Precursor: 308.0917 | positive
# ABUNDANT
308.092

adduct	[M+H]+
formula	C18H13NO4
instrument	Orbitrap ID-X
collision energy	NCE 20
